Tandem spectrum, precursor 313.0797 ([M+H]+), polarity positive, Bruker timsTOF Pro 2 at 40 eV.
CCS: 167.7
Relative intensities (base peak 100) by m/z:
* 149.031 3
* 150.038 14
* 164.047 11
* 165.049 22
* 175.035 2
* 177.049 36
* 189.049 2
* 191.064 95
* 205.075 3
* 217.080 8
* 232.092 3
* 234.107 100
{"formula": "C12H16N4O2S2", "smiles": "Cc1cccc2sc(N3CCN(S(N)(=O)=O)CC3)nc12"}
